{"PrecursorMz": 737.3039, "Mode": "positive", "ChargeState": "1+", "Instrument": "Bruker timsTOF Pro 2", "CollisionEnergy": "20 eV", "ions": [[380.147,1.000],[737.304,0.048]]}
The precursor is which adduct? [2M+Na]+
Monoisotopic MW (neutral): 357.1576
Give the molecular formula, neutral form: C20H23NO5
